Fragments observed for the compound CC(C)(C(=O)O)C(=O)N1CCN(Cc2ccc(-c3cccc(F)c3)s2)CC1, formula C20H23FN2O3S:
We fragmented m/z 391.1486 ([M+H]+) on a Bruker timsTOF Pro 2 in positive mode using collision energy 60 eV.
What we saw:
idx	m/z	Rel. Int.	label
1	191.033	100.0	C11H8FS+
2	190.025	3.1	C11H7FS+
3	189.017	3.6	C11H6FS+
4	171.027	5.1
5	152.010	2.5
6	147.061	12.2
7	146.053	5.1
8	139.002	2.7
9	133.045	2.5
10	127.055	5.1
Ion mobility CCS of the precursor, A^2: 194.3
